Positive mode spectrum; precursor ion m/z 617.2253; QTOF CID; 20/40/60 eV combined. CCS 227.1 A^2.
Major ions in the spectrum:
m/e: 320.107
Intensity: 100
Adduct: [2M+Na]+
Formula: C15H17F2NO3
